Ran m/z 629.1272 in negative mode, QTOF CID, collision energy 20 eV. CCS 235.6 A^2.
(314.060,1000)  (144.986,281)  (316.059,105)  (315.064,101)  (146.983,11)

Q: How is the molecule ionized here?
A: [2M-H]-
Q: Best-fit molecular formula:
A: C14H15ClFNO4
Q: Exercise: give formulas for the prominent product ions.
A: 314.060 C14H14ClFNO4-; 144.986 C6H3ClFO-
Q: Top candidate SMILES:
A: CC(Oc1ccc(F)cc1Cl)C(=O)N1CCCC1C(=O)O
